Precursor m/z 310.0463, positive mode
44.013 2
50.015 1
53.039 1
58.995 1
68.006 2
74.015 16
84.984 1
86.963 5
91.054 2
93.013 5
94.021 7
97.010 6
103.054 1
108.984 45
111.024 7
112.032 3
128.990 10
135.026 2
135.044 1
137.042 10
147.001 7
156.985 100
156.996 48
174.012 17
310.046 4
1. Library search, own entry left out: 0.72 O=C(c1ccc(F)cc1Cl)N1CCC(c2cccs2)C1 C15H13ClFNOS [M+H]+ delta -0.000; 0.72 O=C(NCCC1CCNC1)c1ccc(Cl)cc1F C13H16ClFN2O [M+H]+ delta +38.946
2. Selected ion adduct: [M+H]+
3. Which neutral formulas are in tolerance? C15H13ClFNOS (-0.1 ppm), C8H12F4NO5P (+0.3 ppm), C10H10F3N3O3S (-1.5 ppm), C7H17ClFN3O3S2 (+2.1 ppm), C12H14ClF2NO2S (-3.8 ppm); 33 CHNOPSFCl formulas within 5 ppm
4. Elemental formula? C15H13ClFNOS
5. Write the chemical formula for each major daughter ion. 174.012 C7H6ClFNO+; 156.985 C7H3ClFO+; 137.042 C8H9S+; 108.984 C6H2Cl+; 74.015 C6H2+
6. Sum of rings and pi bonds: 9
7. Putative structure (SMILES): O=C(NCC1(c2ccsc2)CC1)c1ccc(F)cc1Cl
8. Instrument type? Orbitrap ID-X, MSn scans merged into one pseudo-MS2
9. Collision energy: merged NCE 20/30/40/60
